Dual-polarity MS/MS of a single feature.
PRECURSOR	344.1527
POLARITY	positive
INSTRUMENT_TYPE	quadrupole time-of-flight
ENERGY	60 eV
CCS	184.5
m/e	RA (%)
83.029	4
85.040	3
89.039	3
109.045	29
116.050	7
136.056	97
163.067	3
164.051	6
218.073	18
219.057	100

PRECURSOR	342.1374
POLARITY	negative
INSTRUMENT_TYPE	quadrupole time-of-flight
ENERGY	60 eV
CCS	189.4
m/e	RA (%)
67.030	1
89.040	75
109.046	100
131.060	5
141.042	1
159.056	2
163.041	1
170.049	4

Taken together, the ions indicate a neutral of 343.1454 from 344.1527 as [M+H]+, 343.1447 from 342.1374 as [M-H]-.
{"formula": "C17H18FN5O2", "fragments": "from the [M+H]+ precursor, 219.057 C11H8FN2O2+; 218.073 C11H9FN3O+; 109.045 C7H6F+", "smiles": "Cc1ccc(F)c(-n2cc(O)c(C(=O)NCCCn3ccnc3)n2)c1"}
